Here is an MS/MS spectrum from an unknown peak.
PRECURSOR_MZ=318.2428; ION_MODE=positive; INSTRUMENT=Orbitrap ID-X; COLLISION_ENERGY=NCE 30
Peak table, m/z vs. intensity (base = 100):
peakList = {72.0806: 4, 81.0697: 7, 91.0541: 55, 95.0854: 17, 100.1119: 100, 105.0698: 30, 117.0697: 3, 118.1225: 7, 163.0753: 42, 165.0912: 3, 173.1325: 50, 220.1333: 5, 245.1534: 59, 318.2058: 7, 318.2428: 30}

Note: [M+H]+ assumed; M = 318.2428 - 1.0073 = 317.2355 Da.
Only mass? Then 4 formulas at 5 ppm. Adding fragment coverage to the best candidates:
C20H31NO2 +0.1 ppm, 100%
C13H31N7S -2.0 ppm, 36%
C15H32ClN5 +2.8 ppm, 49%
A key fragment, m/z 118.1225, matches C6H16NO+ derived from C20H31NO2 and has no counterpart in C15H32ClN5.
The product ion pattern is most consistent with C20H31NO2 (mass error +0.1 ppm, RDBE 6).
Diagnostic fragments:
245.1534 C16H21O2+, loss of diethylamine (C4H11N)
173.1325 C13H17+, loss of C7H15NO2
163.0753 C10H11O2+, loss of C10H21N
118.1225 C6H16NO+, loss of C14H16O
105.0698 C8H9+, loss of C12H23NO2
100.1119 C6H14N+, loss of C14H18O2
95.0854 C7H11+, loss of C13H21NO2
91.0541 C7H7+, loss of C13H25NO2; benzyl/tropylium
81.0697 C6H9+, loss of C14H23NO2
Annotation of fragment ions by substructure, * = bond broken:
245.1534 *CCOC(=O)C(c1ccccc1)C1CCCCC1
173.1325 *C(c1ccccc1)C1CCCCC1
163.0753 *CCOC(=O)C(*)c1ccccc1
118.1225 *OCCN(CC)CC
Pretty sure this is drofenine, C20H31NO2, SMILES CCN(CC)CCOC(=O)C(c1ccccc1)C1CCCCC1.
